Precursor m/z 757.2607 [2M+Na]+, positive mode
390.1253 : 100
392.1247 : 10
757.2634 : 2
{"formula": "C20H21N3O2S", "instrument": "Bruker timsTOF Pro 2", "collision_energy": "20/40/60 eV combined", "ccs": "282.8"}
